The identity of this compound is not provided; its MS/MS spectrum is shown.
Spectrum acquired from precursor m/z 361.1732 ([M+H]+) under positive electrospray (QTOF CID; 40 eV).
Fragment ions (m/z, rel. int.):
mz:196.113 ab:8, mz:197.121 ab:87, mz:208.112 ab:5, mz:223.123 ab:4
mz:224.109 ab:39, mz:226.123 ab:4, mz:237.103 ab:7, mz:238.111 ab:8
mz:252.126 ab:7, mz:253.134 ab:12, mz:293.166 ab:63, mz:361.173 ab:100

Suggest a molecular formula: C20H22F2N2O2
Unsaturation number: 10
Which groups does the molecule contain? amide, benzene ring, pyridine, pyrrolidine
Connectivity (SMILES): Cc1cc(C)c2c(C(=O)N3CCC(OC(F)F)C3)cc(C3CC3)nc2c1
